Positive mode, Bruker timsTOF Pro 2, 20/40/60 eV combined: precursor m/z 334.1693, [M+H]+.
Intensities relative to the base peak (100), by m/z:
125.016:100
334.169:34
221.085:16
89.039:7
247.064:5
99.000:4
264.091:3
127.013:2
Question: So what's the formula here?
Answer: C18H24ClN3O
Question: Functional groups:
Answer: amide, benzene ring, pyrazole, aryl chloride
Question: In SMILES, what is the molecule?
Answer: CCC(CC)NC(=O)c1c(C)nn(Cc2ccccc2Cl)c1C
